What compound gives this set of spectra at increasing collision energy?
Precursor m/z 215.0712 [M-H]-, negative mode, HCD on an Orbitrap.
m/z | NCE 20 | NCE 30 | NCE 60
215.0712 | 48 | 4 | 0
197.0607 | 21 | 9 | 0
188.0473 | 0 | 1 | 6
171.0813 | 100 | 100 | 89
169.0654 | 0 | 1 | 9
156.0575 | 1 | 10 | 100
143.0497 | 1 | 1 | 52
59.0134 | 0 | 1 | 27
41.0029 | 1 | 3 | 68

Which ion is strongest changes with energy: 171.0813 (C12H11O-) at the low end, 156.0575 (C11H8O-) at the high end.
Question: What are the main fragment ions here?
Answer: 197.0607 C13H9O2-; 171.0813 C12H11O-; 156.0575 C11H8O-; 143.0497 C10H7O-; 59.0134 C2H3O2-; 41.0029 C2HO-
Question: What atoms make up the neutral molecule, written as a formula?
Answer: C13H12O3
Question: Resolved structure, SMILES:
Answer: O=C(O)CCc1ccc2ccccc2c1O
